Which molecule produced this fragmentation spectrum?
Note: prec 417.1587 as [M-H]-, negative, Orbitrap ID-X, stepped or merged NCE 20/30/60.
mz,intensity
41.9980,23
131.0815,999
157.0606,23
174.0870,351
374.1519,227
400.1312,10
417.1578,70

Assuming [M-H]-, what neutral mass results? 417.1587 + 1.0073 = 418.1660 Da.
Note: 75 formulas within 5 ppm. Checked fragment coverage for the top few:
C17H24F2N4O6 -1.0 ppm, 85%
C20H23FN4O5 +1.7 ppm, 85%
C12H30N6O6S2 -2.0 ppm, 85%
C20H26N4O4S -3.6 ppm, 100%
Given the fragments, C20H26N4O4S is the most plausible formula (-3.6 ppm; RDBE 10).
Given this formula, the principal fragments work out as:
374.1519 C19H24N3O3S-, loss of isocyanic acid (CHNO)
174.0870 C6H12N3O3-, loss of C14H13NOS
131.0815 C5H11N2O2-, loss of C15H14N2O2S
This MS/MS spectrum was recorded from C(CCCNC(N)=O)(NC(=O)Cc1csc(-c2ccc(C(C)C)cc2)n1)C(=O)O, which has the formula C20H26N4O4S.
Into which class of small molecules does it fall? Organic acids and derivatives > Carboxylic acids and derivatives > Amino acids, peptides, and analogues
